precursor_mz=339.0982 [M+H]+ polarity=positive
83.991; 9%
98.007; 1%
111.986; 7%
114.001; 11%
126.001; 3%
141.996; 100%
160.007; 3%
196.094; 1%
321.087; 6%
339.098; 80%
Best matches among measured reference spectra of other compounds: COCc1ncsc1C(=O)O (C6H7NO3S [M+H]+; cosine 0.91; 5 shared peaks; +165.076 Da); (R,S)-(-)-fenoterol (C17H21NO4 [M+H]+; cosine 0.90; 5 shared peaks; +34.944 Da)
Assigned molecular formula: C16H16F2N2O2S
Suggested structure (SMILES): O=C(c1csc(CO)n1)N1CCC(c2ccc(F)c(F)c2)CC1
MS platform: Bruker timsTOF Pro 2
CE: 20/40/60 eV combined
CCS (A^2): 179.6
